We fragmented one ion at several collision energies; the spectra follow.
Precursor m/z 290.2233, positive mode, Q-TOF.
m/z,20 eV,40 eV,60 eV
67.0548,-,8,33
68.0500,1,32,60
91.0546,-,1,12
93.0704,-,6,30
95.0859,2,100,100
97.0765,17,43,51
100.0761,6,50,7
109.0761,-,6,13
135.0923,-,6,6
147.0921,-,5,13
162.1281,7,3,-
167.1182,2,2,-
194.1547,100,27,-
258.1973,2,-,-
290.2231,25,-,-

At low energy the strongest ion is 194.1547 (C12H20NO+), but at high energy 95.0859 (C7H11+) outgrows it.
- which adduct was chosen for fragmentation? [M+H]+
- Peak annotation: 194.1547 C12H20NO+; 147.0921 C9H11N2+; 109.0761 C6H9N2+; 100.0761 C5H10NO+; 97.0765 C5H9N2+; 95.0859 C7H11+; 93.0704 C7H9+; 91.0546 C7H7+
- What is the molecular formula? C17H27N3O
- Elucidated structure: COC1CC(c2nc(C)c(C)[nH]2)N(CC2=CCCCC2)C1
